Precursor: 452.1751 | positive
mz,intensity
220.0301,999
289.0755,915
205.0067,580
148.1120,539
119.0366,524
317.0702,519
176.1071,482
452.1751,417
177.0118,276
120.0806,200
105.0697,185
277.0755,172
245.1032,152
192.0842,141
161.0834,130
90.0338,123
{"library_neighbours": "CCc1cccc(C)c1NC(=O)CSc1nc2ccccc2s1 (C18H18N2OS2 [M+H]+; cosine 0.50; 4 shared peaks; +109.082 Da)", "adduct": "[M+H]+", "formula": "C23H25N5O3S", "smiles": "CCN(C(=O)CSc1nc2cc(OC)c(OC)cc2c2nc(C)nn12)c1cccc(C)c1", "instrument": "Orbitrap ID-X, MSn scans merged into one pseudo-MS2", "collision_energy": "NCE 20/40/45/60 merged"}
